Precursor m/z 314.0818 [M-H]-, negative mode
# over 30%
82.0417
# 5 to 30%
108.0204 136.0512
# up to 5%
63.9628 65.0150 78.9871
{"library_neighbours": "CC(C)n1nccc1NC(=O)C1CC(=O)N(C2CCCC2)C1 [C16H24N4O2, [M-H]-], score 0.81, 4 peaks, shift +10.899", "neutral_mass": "315.0889", "formula": "C12H17N3O5S", "groups": "carboxylic acid, amide, sulfone, pyrazole", "smiles": "c1cn(CCS(C)(=O)=O)nc1NC(=O)C1(C(=O)O)CCC1", "instrument": "Bruker timsTOF Pro 2", "collision_energy": "60 eV", "ccs": "177.0"}
